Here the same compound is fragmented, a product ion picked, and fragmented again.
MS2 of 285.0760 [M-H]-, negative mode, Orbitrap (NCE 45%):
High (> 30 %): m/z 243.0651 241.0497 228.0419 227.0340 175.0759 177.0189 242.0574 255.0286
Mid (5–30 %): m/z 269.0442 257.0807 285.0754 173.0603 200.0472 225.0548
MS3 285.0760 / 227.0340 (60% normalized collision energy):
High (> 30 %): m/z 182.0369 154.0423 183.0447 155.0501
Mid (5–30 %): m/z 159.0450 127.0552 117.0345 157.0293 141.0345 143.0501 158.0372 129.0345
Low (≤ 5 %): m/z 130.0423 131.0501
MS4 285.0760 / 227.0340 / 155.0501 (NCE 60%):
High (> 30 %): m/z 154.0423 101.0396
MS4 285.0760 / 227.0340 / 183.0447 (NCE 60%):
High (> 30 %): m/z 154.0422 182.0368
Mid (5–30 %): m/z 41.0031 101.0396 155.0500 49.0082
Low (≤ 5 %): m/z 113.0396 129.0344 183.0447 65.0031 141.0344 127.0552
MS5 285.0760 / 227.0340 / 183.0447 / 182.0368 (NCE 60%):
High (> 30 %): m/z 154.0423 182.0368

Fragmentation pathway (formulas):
C16H13O5-, minus C3H6O gives C13H7O4-, minus CO2 gives C12H7O2-, minus H gives C12H6O2-
formula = C16H14O5
class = Phenylpropanoids and polyketides > Neoflavonoids > Neoflavans
smiles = O(C)c1ccc(C2CC(=O)Oc3cc(O)cc(O)c32)cc1
name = (4R)-5,7-dihydroxy-4-(4-methoxyphenyl)-3,4-dihydro-2H-1-benzopyran-2-one
reported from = Persicaria perfoliata
